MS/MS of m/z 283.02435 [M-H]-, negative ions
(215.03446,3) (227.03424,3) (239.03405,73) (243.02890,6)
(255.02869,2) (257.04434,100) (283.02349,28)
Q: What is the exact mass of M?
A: 284.0321
Q: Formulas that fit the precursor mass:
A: C15H8O6 (-1.6 ppm), C5H12ClF3N4O2S (-1.9 ppm), C7H11F2N4O2PS (+2.8 ppm), C6H7F3N6O2S (+4.6 ppm); 30 CHNOPSFCl formulas within 5 ppm
Q: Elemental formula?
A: C15H8O6
Q: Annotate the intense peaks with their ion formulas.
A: 239.03405 C14H7O4-; 227.03424 C13H7O4-
Q: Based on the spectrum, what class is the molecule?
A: Benzenoids > Anthracenes > Anthracenecarboxylic acids and derivatives
Q: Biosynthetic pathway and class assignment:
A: Polyketides / Polycyclic aromatic polyketides
Q: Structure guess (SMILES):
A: O=C(O)c1cc(O)c2c(c1)C(=O)c1cccc(O)c1C2=O
Q: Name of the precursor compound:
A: Rhein
Q: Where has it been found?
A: Rheum palmatum, Rheum australe, Hemerocallis fulva, Cassia javanica and 43 more
Q: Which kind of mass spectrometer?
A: Orbitrap ID-X
Q: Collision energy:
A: 20% (normalized)
